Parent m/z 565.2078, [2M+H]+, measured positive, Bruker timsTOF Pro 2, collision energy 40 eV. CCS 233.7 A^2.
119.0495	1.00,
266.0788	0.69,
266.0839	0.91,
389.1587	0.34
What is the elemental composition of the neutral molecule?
C16H14N2O3
Precursor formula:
C32H29N4O6+
Major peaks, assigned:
119.0495 C8H7O+
Structure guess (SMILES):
NC(=O)c1cccc(NC(=O)C2COc3ccccc32)c1
